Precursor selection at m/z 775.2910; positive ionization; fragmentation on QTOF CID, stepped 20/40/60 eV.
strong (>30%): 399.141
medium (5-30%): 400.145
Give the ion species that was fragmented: [2M+Na]+
Give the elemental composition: C19H19F3N4O
Fragment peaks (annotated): 399.141 C19H19F3N4NaO+
